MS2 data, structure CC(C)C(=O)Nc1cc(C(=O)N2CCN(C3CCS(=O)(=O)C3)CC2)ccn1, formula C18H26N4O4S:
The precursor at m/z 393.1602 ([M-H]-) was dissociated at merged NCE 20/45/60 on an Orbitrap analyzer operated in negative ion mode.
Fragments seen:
big peaks:
393.1600 [C18H25N4O4S-]; 61.9878; 301.1665 [C16H21N4O2-]; 231.1250 [C12H15N4O-]; 117.0010 [C4H5O2S-]; 275.1507 [C14H19N4O2-]
mid-size peaks:
205.1089 [C10H13N4O-]; 63.9619 [O2S-]
